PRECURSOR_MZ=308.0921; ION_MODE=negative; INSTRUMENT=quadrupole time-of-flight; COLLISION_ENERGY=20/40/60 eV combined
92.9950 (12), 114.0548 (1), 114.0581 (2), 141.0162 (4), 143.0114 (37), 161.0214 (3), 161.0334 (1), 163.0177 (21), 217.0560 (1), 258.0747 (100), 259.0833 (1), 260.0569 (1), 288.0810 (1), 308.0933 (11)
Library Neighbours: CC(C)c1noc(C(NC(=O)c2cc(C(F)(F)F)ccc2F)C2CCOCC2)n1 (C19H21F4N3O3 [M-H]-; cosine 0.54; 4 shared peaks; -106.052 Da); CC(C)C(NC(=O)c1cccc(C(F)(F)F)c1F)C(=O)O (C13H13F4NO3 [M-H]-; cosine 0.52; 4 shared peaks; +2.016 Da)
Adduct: [M-H]-
Neutral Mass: 309.0988
Formula: C13H15F4NO3
Fragments: 258.0747 C12H11F3NO2-; 163.0177 C7H3F4-; 143.0114 C7H2F3-
Smiles: CCC(CO)(CO)NC(=O)c1cc(C(F)(F)F)ccc1F
Name: N-(2-ethyl-1,3-dihydroxypropan-2-yl)-2-fluoro-5-(trifluoromethyl)benzamide
